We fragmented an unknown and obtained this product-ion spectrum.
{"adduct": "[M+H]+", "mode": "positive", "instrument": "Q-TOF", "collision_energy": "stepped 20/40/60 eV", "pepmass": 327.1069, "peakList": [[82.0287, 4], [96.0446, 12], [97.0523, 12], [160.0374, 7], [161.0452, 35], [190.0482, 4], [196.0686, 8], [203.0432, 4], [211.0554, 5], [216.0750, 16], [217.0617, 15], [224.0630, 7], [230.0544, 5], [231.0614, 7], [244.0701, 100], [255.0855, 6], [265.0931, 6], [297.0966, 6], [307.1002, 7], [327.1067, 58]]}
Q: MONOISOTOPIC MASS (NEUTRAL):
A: 326.0991
Q: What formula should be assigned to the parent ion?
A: C14H14F3N4O2+
Q: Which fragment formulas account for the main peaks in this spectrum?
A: 244.0701 C10H9F3N3O+, 216.0750 C9H9F3N3+, 96.0446 C5H6NO+
Q: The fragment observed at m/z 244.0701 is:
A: C10H9F3N3O+
Q: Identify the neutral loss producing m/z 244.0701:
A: C4H5NO
Q: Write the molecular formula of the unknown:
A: C14H13F3N4O2
Q: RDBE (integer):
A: 9
Q: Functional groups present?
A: pyridine, pyrazole, trifluoromethyl
Q: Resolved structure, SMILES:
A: Cc1cc(C(F)(F)F)c2c(=O)n(Cc3cc(C)on3)n(C)c2n1
Q: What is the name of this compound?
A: 1,6-dimethyl-2-[(5-methyl-1,2-oxazol-3-yl)methyl]-4-(trifluoromethyl)-1H,2H,3H-pyrazolo[3,4-b]pyridin-3-one
